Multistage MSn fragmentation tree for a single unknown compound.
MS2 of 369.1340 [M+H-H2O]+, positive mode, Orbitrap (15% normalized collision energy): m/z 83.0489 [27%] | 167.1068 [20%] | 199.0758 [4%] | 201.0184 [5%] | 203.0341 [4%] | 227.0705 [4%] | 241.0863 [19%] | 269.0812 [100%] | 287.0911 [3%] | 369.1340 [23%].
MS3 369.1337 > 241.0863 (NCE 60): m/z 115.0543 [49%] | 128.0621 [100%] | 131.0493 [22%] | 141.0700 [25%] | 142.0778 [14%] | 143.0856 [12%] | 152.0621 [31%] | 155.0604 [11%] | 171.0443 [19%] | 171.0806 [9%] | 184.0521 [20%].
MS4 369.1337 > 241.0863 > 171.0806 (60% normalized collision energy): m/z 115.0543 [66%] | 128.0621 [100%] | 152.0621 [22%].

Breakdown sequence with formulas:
C21H21O6+ -(C6H8O3)-> C15H13O3+
Molecular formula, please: C21H22O7. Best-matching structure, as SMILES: C(C)(=CC)C(=O)OC(COc1c2occc2cc2ccc(=O)oc12)C(C)(C)O. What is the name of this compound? Tomasin.
